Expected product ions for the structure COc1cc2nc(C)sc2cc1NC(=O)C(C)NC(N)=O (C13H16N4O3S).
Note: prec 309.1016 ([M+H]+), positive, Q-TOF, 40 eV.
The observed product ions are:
165.0248 Th, 82; 180.0358 Th, 350 "C8H8N2OS+"; 191.0280 Th, 107 "C9H7N2OS+"; 195.0595 Th, 520 "C9H11N2OS+"
207.0226 Th, 171 "C9H7N2O2S+"; 221.0750 Th, 999 "C11H13N2OS+"; 223.0667 Th, 104; 266.0965 Th, 204 "C12H16N3O2S+"
